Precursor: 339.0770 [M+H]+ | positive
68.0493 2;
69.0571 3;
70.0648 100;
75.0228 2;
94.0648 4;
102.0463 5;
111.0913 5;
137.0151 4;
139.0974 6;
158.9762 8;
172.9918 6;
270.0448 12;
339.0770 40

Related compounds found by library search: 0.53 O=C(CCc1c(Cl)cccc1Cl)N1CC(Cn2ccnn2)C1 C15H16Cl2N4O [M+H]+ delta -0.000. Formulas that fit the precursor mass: C15H16Cl2N4O (-1.2 ppm), C14H20Cl2O5 (+2.8 ppm), C13H20ClO6P (+3.3 ppm); 56 CHNOPSFCl formulas within 5 ppm. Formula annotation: C15H16Cl2N4O. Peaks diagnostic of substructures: 70.0648 = pyrrolinium (proline/pyrrolidine immonium). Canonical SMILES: O=C(CCc1ccc(Cl)c(Cl)c1)N1CCC(n2ccnn2)C1. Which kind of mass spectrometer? Orbitrap ID-X, MSn scans merged into one pseudo-MS2. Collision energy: merged NCE 20/30/40/60.
